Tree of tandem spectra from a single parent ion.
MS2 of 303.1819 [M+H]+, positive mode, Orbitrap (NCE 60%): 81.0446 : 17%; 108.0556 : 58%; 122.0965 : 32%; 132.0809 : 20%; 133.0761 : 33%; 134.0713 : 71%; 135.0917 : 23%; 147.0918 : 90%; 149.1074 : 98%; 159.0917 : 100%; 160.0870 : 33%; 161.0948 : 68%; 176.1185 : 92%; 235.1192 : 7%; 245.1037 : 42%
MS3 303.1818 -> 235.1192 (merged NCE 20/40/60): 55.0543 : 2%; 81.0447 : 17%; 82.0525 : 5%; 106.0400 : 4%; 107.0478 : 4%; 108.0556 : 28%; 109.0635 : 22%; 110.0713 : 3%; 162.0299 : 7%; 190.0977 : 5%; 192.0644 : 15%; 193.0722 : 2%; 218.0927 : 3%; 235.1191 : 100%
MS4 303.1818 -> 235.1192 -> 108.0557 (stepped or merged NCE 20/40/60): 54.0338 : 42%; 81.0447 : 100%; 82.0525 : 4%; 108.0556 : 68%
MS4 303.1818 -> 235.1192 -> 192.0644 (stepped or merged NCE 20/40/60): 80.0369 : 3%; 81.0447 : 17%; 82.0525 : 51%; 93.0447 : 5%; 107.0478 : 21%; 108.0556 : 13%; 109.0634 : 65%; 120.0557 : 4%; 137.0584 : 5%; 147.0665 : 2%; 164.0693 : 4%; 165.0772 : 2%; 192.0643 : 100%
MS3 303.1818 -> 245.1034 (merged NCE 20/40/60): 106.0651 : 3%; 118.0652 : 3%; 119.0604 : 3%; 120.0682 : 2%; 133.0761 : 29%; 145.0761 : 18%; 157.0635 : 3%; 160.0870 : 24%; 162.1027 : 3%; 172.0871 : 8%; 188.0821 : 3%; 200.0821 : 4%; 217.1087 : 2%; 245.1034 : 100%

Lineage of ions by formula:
C16H23N4O2+ -(C5H8)-> C11H15N4O2+ -(C6H9NO2)-> C5H6N3+
C16H23N4O2+ -(C5H8)-> C11H15N4O2+ -(C3H7)-> C8H8N4O2+
C16H23N4O2+ -(C4H10)-> C12H13N4O2+
1. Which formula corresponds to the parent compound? C16H22N4O2
2. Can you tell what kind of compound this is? Amino acids, peptides, and analogues
3. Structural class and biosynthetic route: Alkaloids > Histidine alkaloids
4. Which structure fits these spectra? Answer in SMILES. C=CC(C)(C)c1[nH]cnc1C=C1NC(=O)C(C(C)C)NC1=O
5. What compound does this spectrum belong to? Aurantiamine
